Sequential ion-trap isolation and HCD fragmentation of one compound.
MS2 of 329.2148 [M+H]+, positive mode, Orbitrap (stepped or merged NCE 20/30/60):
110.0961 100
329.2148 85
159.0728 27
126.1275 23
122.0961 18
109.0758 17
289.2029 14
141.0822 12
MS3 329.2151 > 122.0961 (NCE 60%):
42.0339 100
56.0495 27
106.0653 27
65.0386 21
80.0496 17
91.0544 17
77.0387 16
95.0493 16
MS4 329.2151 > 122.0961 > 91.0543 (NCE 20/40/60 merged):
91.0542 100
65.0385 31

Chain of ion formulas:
C16H27F2N4O+ -(C8H15F2N3O)-> C8H12N+ -(CH5N)-> C7H7+
Predicted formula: C16H26F2N4O. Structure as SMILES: Cc1nn(C(F)F)c(C)c1CC(=O)NCCC1CCN(C)CC1.
